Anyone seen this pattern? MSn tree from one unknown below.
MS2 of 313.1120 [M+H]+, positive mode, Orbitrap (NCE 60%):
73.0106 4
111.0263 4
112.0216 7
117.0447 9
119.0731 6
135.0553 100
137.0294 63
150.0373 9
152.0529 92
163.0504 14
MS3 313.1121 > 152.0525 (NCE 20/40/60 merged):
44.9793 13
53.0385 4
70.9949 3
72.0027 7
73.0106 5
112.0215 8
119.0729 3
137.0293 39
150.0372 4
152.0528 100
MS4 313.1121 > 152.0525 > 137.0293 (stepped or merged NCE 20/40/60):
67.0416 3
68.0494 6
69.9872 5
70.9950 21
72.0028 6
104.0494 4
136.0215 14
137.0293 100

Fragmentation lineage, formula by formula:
C16H17N4OS+ -(C8H7N3O)-> C8H10NS+ -(CH3)-> C7H7NS+
Best-fit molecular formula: C16H16N4OS. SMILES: Cc1csc(C2CCCN2C(=O)c2ccc3cc[nH]c3n2)n1.
